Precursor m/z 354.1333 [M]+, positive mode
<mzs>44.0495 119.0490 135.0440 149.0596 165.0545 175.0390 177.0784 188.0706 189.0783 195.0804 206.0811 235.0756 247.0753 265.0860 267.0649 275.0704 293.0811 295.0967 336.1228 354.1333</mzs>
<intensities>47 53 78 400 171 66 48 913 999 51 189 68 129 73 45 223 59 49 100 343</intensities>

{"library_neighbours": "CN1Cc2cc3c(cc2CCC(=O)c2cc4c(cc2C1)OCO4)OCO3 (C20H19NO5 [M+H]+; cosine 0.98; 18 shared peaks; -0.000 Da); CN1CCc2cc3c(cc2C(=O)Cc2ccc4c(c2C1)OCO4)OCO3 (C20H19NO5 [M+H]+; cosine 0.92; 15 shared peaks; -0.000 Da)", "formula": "C20H20NO5+", "class": "Alkaloids and derivatives / Protoberberine alkaloids and derivatives", "smiles": "C[N+]12CCc3cc4c(cc3C1(O)Cc1ccc3c(c1C2)OCO3)OCO4", "name": "Hydroprotopine", "instrument": "Orbitrap ID-X", "collision_energy": "45% (normalized)"}
